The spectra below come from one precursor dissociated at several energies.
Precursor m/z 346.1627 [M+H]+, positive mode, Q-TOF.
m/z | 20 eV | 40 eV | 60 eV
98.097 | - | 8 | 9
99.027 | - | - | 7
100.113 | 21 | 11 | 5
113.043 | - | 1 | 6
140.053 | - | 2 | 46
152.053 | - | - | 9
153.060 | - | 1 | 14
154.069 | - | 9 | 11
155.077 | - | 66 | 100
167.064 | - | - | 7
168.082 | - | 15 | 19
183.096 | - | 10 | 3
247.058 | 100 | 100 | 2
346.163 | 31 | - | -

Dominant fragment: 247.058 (C9H15N2O2S2+) at low energy, 155.077 (C8H13NS+) at high energy.
{"formula": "C15H27N3O2S2", "smiles": "CC1CCCCN1S(=O)(=O)NCCc1nc(C(C)(C)C)cs1"}
